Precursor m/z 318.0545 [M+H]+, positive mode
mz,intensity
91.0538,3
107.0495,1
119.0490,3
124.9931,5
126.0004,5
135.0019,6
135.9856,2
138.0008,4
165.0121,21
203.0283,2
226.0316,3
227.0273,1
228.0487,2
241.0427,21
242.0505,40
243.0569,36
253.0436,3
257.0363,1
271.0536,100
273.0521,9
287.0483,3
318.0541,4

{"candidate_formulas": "C14H11N3O4S (+0.6 ppm), C9H14F3N3O2S2 (-2.3 ppm), C15H4FN7O (+3.4 ppm), C9H6F3N7O3 (-3.8 ppm); 72 CHNOPSFCl formulas within 10 ppm", "formula": "C14H11N3O4S", "fragments": "271.0536 C14H11N2O2S+, 243.0569 C13H11N2OS+, 241.0427 C13H9N2OS+, 165.0121 C7H5N2OS+, 135.0019 C6H3N2S+", "diagnostic_ions": "91.0538 = benzyl/tropylium", "rdbe": "11", "smiles": "COc1cc(Cc2nc3ccsc3c(=O)[nH]2)ccc1[N+](=O)[O-]", "instrument": "Bruker timsTOF Pro 2", "collision_energy": "40 eV", "ccs": "174.6"}
